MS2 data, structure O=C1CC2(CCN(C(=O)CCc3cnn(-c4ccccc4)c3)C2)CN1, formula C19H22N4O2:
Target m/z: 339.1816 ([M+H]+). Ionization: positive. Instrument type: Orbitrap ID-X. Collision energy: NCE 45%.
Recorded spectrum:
+++ (30-100%): 141.102 157.076 199.087. + (0-5%): 112.076 124.076 145.076.
